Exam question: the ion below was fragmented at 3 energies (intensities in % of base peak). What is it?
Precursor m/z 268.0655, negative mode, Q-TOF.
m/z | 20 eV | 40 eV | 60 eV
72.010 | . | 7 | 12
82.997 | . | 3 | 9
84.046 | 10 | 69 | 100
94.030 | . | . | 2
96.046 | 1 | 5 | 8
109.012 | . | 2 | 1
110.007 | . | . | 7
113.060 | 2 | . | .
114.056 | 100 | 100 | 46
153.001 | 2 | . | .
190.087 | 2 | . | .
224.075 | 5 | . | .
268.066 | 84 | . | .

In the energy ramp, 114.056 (C5H8NO2-) starts as the base peak and 84.046 (C4H6NO-) ends as it.
1. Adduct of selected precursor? [M-H]-
2. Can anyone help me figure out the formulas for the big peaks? 114.056 C5H8NO2-; 84.046 C4H6NO-; 72.010 C2H2NO2-
3. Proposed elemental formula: C12H15NO4S
4. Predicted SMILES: O=C(O)CC(NC(=O)C1CCCO1)c1cccs1
